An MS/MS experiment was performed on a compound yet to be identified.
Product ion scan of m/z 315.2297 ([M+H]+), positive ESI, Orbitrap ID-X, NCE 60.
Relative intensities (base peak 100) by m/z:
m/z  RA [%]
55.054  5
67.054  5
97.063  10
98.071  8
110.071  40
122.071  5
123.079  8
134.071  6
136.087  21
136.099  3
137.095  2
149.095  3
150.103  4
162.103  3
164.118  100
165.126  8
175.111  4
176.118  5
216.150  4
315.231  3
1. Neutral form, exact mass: 314.2219
2. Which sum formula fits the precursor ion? C17H27N6+
3. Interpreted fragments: 165.126 C9H15N3+, 164.118 C9H14N3+, 136.087 C7H10N3+, 134.071 C7H8N3+, 123.079 C6H9N3+, 110.071 C5H8N3+, 98.071 C4H8N3+, 97.063 C4H7N3+
4. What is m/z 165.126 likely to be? C9H15N3+
5. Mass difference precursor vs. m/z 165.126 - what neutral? C8H12N3
6. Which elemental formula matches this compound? C17H26N6
7. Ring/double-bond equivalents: 8
8. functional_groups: aniline nitrogen, piperidine, pyrimidine
9. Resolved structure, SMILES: CC(C)Cc1cc(N2CCC(Cc3nncn3C)CC2)ncn1
